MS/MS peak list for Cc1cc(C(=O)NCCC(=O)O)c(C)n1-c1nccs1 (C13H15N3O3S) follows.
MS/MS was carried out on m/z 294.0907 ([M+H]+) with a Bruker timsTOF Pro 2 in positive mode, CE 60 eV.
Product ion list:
150.0381 100
177.0483 95 C9H9N2S+
205.0431 94 C10H9N2OS+
136.0217 92
133.0766 60 C8H9N2+
125.0170 56
162.0255 48 C8H6N2S+
144.0686 43 C9H8N2+
132.0687 35 C8H8N2+
92.0495 31 C6H6N+
104.0492 28 C7H6N+
116.0499 25
117.0585 24
118.0526 23 C7H6N2+
143.0612 22 C9H7N2+
111.0020 21
